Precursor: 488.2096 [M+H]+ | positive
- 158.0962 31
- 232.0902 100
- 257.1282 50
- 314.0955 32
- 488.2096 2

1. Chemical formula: C27H29N5O2S
2. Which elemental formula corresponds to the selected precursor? C27H30N5O2S+
3. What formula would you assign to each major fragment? 314.0955 C16H16N3O2S+; 257.1282 C15H17N2O2+; 232.0902 C12H14N3S+; 158.0962 C11H12N+
4. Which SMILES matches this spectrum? Cc1ccc2[nH]cc(CCNC(=O)CCC(=O)N3CCSc4c3c(C)nn4-c3ccccc3)c2c1
5. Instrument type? Orbitrap ID-X
6. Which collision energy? NCE 20
